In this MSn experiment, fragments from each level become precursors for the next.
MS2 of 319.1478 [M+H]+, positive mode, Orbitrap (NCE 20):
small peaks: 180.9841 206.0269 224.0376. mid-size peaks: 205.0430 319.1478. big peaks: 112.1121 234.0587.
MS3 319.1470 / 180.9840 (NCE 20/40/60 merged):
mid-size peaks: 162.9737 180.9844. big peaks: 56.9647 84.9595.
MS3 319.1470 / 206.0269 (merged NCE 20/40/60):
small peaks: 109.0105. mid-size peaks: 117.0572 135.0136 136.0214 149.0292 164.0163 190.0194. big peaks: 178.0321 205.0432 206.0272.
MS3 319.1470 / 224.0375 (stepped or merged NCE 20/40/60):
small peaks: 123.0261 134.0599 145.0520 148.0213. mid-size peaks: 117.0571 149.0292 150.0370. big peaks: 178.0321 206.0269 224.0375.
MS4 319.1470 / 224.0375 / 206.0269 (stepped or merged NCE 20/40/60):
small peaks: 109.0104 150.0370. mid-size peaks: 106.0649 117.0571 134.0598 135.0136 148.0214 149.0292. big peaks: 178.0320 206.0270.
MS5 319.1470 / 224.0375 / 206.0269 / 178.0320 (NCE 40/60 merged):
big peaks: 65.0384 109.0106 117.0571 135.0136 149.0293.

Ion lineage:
C17H23N2O2S+, minus C7H15N gives C10H8NO2S+
{"formula": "C17H22N2O2S", "smiles": "CC(CS(=O)(=O)c1cccc2cccnc12)N1CCCCC1"}
